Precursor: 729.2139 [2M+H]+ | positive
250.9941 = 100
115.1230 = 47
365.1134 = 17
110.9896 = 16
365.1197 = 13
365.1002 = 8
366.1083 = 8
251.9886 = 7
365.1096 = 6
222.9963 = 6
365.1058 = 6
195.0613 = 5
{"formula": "C16H20N4O2S2", "groups": "amide, tertiary amine, piperazine, thiophene, thiazole", "smiles": "CCN1CCN(C(=O)Cc2csc(NC(=O)c3cccs3)n2)CC1", "name": "N-{4-[2-(4-ethylpiperazin-1-yl)-2-oxoethyl]-1,3-thiazol-2-yl}thiophene-2-carboxamide", "instrument": "Bruker timsTOF Pro 2", "collision_energy": "60 eV", "ccs": "253.9"}
